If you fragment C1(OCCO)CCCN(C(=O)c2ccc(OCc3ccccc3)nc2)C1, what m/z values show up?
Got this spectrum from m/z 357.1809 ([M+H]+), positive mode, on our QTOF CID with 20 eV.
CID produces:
[
357.182 Th, 60 C20H25N2O4+
236.165 Th, 11
212.071 Th, 8 C13H10NO2+
186.092 Th, 34 C12H12NO+
172.098 Th, 10 C8H14NO3+
146.118 Th, 10 C7H16NO2+
128.071 Th, 9 C6H10NO2+
91.055 Th, 100 C7H7+
]
Collision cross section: 187.4
